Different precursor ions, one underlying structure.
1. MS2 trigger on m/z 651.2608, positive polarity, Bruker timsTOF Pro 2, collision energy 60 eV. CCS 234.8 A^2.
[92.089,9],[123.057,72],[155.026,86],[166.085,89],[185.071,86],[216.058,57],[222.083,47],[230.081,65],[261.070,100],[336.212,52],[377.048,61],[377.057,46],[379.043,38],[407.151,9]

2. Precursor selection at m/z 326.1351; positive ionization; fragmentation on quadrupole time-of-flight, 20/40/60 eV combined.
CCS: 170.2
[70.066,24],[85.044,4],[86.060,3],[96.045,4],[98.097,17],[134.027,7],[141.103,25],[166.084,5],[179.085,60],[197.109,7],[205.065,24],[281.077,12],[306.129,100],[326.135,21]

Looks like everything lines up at 325.1268 from 651.2608 as [2M+H]+, 325.1278 from 326.1351 as [M+H]+ neutral.
FORMULA: C12H21F2N3O3S
FRAGMENTS: from the [2M+H]+ precursor, 261.070 C10H14FN2O3S+
SMILES: CCNS(=O)(=O)C1CCN(C(=O)NCC2(C(F)F)CC2)C1
NAME: N-{[1-(difluoromethyl)cyclopropyl]methyl}-3-(ethylsulfamoyl)pyrrolidine-1-carboxamide
